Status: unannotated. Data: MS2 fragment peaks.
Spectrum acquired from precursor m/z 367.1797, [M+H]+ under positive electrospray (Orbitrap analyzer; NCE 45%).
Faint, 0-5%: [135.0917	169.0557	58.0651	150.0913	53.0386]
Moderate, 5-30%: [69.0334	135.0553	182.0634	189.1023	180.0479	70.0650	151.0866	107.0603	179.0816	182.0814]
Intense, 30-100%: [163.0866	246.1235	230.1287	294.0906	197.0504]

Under [M+H]+, neutral M equals 367.1797 - 1.0073 = 366.1724 Da.
Searched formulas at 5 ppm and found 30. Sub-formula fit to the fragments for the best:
C17H26N4O3S -0.4 ppm, 100%
C11H27N8O2PS +2.4 ppm, 88%
C10H23FN10O2S +3.8 ppm, 90%
C12H21F3N8O2 -4.2 ppm, 83%
C17H26N4O3S (-0.4 ppm, RDBE 7) gives the best fit to the product ions.
MS2 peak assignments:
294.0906 C13H16N3O3S+, loss of C4H11N
230.1287 C13H16N3O+, loss of C4H11NO2S
197.0504 C9H11NO2S+, loss of C8H16N3O
169.0557 C8H11NOS+, loss of C9H16N3O2
70.0650 C4H8N+, loss of C13H19N3O3S
58.0651 C3H8N+, loss of C14H19N3O3S
Suggested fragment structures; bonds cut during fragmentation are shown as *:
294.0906 *S(=O)(=O)c1c(-c2nc(C3CC3)no2)c(C)n(CC)c1C
230.1287 *c1c(-c2nc(C3CC3)no2)c(C)n(CC)c1C
70.0650 *NCC(C)C
What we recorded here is 4-(3-CYCLOPROPYL-1,2,4-OXADIAZOL-5-YL)-1-ETHYL-2,5-DIMETHYL-N-(2-METHYLPROPYL)-1H-PYRROLE-3-SULFONAMIDE, with formula C17H26N4O3S and SMILES CCn1c(C)c(-c2nc(C3CC3)no2)c(S(=O)(=O)NCC(C)C)c1C.
